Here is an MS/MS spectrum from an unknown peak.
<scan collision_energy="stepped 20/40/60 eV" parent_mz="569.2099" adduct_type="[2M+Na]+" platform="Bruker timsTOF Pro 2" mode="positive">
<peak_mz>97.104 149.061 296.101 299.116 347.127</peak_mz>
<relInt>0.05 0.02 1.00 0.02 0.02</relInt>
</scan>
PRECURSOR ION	C28H30N6NaO6+
FORMULA	C14H15N3O3
RDBE	9
GROUPS	methoxy, nitrile, benzene ring
SMILES	COc1ccc(-c2noc(C(C)(C)C#N)n2)c(OC)c1
